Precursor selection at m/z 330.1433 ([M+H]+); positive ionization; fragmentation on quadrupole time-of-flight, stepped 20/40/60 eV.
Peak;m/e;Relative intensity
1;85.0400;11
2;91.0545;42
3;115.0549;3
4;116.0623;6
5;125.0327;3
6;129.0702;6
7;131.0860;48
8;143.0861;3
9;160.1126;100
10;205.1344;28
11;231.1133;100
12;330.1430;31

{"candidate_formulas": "C10H16FN9O3 (0.0 ppm), C15H18F3N3O2 (+2.8 ppm), C12H25ClFN3O2S (+6.1 ppm), C10H25ClN5O3P (-7.1 ppm); 48 CHNOPSFCl formulas within 10 ppm", "formula": "C15H18F3N3O2", "fragments": "231.1133 C13H15N2O2+; 160.1126 C11H14N+; 131.0860 C10H11+", "smiles": "O=C(CN1CCC(c2ccccc2)C1)NC(=O)NCC(F)(F)F"}
